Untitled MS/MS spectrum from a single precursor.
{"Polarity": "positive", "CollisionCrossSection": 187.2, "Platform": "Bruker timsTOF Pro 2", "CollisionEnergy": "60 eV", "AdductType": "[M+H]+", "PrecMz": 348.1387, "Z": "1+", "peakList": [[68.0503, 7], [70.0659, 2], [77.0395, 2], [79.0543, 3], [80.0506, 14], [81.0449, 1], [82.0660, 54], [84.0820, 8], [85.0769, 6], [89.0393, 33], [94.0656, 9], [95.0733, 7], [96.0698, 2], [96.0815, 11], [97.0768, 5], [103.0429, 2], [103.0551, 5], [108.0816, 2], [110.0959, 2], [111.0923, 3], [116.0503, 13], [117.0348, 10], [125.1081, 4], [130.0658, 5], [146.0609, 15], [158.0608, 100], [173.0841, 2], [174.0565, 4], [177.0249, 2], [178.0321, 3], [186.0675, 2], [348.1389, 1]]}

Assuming [M+H]+, subtracting the adduct gives 348.1387 - 1.0073 = 347.1314 Da for the neutral.
Entry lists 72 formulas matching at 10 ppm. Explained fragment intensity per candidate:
C17H19ClFN5 +0.4 ppm, 99%
C12H16F3N7O2 -1.0 ppm, 99%
C15H15F2N7O +2.3 ppm, 99%
C17H21N3O3S +3.1 ppm, 100%
C15H18FN7S -4.1 ppm, 100%
Peak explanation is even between C17H21N3O3S and C15H18FN7S. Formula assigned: C17H21N3O3S (+3.1 ppm, RDBE 9).
Fragment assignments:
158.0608 C10H8NO+, loss of C7H14N2O2S
146.0609 C9H8NO+, loss of C8H14N2O2S
116.0503 C8H6N+, loss of C9H16N2O3S
96.0815 C6H10N+, loss of C11H12N2O3S
94.0656 C6H8N+, loss of C11H14N2O3S
82.0660 C5H8N+, loss of C12H14N2O3S
80.0506 C5H6N+, loss of C12H16N2O3S
In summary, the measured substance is Cc1nc(-c2ccc(S(=O)(=O)N3C4CCC3CN(C)C4)cc2)co1, of composition C17H21N3O3S.
Stereo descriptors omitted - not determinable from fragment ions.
